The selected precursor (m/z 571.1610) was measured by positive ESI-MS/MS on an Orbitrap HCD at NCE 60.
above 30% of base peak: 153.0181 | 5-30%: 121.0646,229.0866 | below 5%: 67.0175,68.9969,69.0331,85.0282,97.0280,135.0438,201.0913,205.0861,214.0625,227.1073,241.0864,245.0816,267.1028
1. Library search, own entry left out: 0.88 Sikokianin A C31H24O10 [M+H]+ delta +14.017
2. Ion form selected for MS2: [M+H]+
3. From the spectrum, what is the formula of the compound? C32H26O10
4. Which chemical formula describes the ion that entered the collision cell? C32H27O10+
